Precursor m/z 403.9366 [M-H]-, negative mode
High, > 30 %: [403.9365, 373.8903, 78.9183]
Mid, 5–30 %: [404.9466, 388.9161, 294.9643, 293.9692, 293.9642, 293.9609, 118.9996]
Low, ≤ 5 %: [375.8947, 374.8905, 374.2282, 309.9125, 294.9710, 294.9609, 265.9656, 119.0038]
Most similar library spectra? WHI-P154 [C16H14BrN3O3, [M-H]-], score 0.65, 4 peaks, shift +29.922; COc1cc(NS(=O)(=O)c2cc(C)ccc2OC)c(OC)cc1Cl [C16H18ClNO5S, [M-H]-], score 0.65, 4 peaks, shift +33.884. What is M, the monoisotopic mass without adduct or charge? 404.9437. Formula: C14H13BrClNO4S. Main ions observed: 373.8903 C12H6BrClNO4S-; 293.9609 C12H9BrNOS-; 78.9183 Br-. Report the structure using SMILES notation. COc1cc(NS(=O)(=O)c2ccccc2Br)c(OC)cc1Cl. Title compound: 2-bromo-N-(4-chloro-2,5-dimethoxyphenyl)benzene-1-sulfonamide. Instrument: Bruker timsTOF Pro 2. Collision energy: 20/40/60 eV combined. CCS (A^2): 175.9.
